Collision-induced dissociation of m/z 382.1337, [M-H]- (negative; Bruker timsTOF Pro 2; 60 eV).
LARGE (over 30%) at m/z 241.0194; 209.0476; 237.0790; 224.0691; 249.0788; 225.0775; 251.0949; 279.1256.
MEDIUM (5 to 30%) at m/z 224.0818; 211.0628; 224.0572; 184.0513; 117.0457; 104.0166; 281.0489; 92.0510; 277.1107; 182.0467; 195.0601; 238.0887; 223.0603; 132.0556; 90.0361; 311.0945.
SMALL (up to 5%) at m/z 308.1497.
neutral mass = 383.1416
precursor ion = C19H20N5O2S-
fragments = 279.1256 C16H15N4O-; 251.0949 C14H11N4O-; 249.0788 C14H9N4O-; 241.0194 C11H5N4OS-; 237.0790 C13H9N4O-; 225.0775 C12H9N4O-; 211.0628 C11H7N4O-; 209.0476 C11H5N4O-
formula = C19H21N5O2S
rdbe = 12
groups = amide; thioether; benzene ring; pyrazole; pyrimidine
smiles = C1CCCCn2c(SCC(=O)NC)nc3nn(-c4ccccc4)c(=O)c-3c21
